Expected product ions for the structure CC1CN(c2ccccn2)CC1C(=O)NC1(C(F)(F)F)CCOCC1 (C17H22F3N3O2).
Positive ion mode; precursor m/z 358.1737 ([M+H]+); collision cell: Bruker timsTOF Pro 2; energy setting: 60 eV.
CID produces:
# Product m/z	RA [%]	ion
78.0348	57
103.0360	33	C5H5F2+
107.0611	64
119.0637	34
144.0808	37	C10H10N+
145.0773	31
146.0845	38
156.0689	26
159.0924	19
161.1081	58
171.0924	100
189.1029	39
